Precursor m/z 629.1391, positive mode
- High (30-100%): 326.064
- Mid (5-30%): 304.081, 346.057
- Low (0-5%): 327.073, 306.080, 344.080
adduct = [2M+Na]+
formula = C13H15F2NO3S
instrument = Bruker timsTOF Pro 2
collision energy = 20 eV
ccs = 226.2
